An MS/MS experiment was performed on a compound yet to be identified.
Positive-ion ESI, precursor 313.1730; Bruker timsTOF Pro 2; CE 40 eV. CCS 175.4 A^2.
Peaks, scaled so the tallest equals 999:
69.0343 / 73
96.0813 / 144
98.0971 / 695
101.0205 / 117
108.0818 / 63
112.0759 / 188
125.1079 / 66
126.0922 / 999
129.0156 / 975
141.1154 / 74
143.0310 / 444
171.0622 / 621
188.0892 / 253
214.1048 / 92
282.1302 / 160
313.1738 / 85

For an [M+H]+ ion, the uncharged species has mass 313.1730 - 1.0073 = 312.1657 Da.
Formula: C16H22F2N2O2, +2.5 ppm, RDBE 6 (one of 27 candidates at 10 ppm).
Explaining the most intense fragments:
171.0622 C9H9F2O+, loss of C7H14N2O
143.0310 C7H5F2O+, loss of C9H18N2O
129.0156 C6H3F2O+, loss of C10H20N2O
126.0922 C7H12NO+, loss of C9H11F2NO
98.0971 C6H12N+, loss of C10H11F2NO2
Putative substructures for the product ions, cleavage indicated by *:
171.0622 *C(C)COc1ccc(F)cc1F
143.0310 *COc1ccc(F)cc1F
129.0156 *Oc1ccc(F)cc1F
126.0922 *C(=O)C1CCN(C)C1C
With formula C16H22F2N2O2, the structure that explains the spectrum is CC(COc1ccc(F)cc1F)NC(=O)C1CCN(C)C1C.
Because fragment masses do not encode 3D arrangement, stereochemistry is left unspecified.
